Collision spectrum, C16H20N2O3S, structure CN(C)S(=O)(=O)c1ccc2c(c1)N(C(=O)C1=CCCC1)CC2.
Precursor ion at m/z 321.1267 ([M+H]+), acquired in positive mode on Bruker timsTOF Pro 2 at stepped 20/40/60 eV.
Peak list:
moz <- c(95.050, 212.108, 321.128, 184.077, 67.055, 197.084, 278.085, 276.069)
intensity <- c(100.0, 79.8, 68.9, 23.9, 10.1, 8.4, 5.7, 5.6)
annotation <- c("C6H7O+", "C14H14NO+", "C16H21N2O3S+", "C12H10NO+", "C5H7+", "C13H11NO+", "C14H16NO3S+", "C14H14NO3S+")
